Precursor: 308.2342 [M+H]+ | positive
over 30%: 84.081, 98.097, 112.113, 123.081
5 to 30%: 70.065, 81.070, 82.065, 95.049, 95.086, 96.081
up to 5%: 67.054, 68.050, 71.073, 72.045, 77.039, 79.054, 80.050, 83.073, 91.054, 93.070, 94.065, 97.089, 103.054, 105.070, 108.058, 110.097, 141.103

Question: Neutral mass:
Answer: 307.2260
Question: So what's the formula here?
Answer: C17H29N3O2
Question: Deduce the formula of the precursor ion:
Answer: C17H30N3O2+
Question: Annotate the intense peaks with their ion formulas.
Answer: 123.081 C8H11O+, 112.113 C7H14N+, 98.097 C6H12N+, 95.086 C7H11+, 84.081 C5H10N+
Question: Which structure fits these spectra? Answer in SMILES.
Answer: Cc1cc(C(C)NC(=O)N(C)CC2(N(C)C)CCC2)c(C)o1
Question: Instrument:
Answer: Bruker timsTOF Pro 2
Question: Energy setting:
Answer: 60 eV
Question: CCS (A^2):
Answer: 178.8
